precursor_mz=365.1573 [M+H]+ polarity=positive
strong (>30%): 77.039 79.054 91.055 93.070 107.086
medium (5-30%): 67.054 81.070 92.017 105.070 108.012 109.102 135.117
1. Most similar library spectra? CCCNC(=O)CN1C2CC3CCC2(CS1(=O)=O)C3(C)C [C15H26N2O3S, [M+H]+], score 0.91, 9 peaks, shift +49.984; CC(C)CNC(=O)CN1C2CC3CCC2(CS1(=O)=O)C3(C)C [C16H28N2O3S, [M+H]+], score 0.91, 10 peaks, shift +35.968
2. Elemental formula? C15H28N2O4S2
3. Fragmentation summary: 107.086 C8H11+; 93.070 C7H9+; 91.055 C7H7+; 79.054 C6H7+; 77.039 C6H5+
4. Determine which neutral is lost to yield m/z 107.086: C7H18N2O4S2
5. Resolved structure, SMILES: CN(C)S(=O)(=O)CCCN1C2CC3CCC2(CS1(=O)=O)C3(C)C
6. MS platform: Bruker timsTOF Pro 2
7. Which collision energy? 60 eV
8. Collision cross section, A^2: 175.4
